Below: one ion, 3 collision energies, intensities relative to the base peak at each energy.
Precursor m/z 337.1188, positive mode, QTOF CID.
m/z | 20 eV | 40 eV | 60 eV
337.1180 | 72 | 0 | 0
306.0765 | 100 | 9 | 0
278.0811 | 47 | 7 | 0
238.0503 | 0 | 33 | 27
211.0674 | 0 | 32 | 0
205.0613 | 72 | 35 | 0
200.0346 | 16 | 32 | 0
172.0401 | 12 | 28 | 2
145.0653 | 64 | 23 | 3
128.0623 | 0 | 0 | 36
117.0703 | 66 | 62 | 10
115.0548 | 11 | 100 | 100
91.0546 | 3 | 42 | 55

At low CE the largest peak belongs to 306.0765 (C18H12NO4+); by high CE, 115.0548 (C9H7+) is largest.
Question: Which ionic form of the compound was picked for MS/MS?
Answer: [M+H]+
Question: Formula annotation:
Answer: C19H16N2O4
Question: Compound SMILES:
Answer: C#CCOc1ccccc1CN(C)C(=O)c1ncoc1-c1ccco1
